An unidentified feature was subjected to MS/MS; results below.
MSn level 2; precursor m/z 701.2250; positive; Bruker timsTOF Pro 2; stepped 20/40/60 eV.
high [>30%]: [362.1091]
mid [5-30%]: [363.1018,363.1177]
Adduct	[2M+Na]+
Neutral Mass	339.1195
Precursor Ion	C32H32F6N6NaO4+
Formula	C16H16F3N3O2
Smiles	c1(CCNC(=O)c2c(C)c(C)n[nH]c2=O)ccc(C(F)(F)F)cc1
